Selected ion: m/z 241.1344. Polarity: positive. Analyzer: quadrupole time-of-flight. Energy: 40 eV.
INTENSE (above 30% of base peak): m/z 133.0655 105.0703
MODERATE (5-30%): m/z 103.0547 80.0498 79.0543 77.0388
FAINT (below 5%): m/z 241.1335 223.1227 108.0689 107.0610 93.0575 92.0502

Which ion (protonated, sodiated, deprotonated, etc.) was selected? [M+H]+
From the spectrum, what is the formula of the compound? C15H16N2O
Molecular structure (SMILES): Cc1cc(C)cc(C(=O)NCc2ccncc2)c1
State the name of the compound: 3,5-dimethyl-N-[(pyridin-4-yl)methyl]benzamide
